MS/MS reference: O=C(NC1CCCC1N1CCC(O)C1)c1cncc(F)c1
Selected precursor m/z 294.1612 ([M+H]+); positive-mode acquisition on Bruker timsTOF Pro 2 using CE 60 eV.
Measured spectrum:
67.054 (10, C5H7+), 76.018 (13, C5H2N+), 96.025 (100, C5H3FN+), 98.040 (5, C5H5FN+), 124.020 (28, C6H3FNO+), 141.046 (8, C6H6FN2O+)
CCS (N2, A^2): 169.6
